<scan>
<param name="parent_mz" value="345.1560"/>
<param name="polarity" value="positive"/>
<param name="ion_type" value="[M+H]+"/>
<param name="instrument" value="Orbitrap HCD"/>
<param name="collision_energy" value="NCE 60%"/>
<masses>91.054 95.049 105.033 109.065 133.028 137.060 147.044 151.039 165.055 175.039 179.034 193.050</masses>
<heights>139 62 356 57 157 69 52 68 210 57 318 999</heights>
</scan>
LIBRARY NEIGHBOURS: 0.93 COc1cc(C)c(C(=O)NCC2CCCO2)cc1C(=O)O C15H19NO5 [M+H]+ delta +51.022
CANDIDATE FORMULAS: C9H22ClFN8O3 (-0.1 ppm), C17H20N4O4 (+0.8 ppm), C15H28ClF2O2P (+1.1 ppm), C12H21ClN8O2 (+3.3 ppm), C16H25ClN2O4 (-4.5 ppm); 30 CHNOPSFCl formulas within 5 ppm
FORMULA: C17H20N4O4
FRAGMENTS: 193.050 C10H9O4+, 179.034 C9H7O4+, 105.033 C7H5O+
GROUPS: carboxylic acid; amide; methoxy; benzene ring; pyrrolidine
SMILES: c1(C(=O)O)cc(C(=O)N2CCCC2c2nncn2C)c(C)cc1OC
